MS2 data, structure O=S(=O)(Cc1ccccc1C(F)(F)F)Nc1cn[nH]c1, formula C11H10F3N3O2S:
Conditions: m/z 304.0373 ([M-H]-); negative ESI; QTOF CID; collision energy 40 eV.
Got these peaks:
63.962 [0.40]
81.033 [0.04]
82.017 [0.11]
94.041 [0.10]
143.987 [0.05]
144.995 [1.00]
145.026 [0.03]
159.043 [0.05]
CCS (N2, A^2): 158.2
